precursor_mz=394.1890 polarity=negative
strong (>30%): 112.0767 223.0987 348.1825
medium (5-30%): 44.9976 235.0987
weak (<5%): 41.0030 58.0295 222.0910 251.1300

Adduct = [M+HCOO]-
Neutral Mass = 349.1903
Candidate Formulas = C20H23N5O (+1.5 ppm), C12H24F5N5O (+2.0 ppm), C20H31NS2 (+2.9 ppm); 14 CHNOPSFCl formulas within 5 ppm
Formula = C20H23N5O
Neutral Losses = CH2O2 (formic acid from the adduct) to 348.1825
Name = N-(CYCLOPROPYLMETHYL)-3-{[2-(4-METHYLPHENYL)IMIDAZO[1,2-A]PYRAZIN-3-YL]AMINO}PROPANAMIDE
Smiles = Cc1ccc(-c2nc3cnccn3c2NCCC(=O)NCC2CC2)cc1
Instrument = Orbitrap ID-X, MSn scans merged into one pseudo-MS2
Collision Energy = merged NCE 15/20/40/60
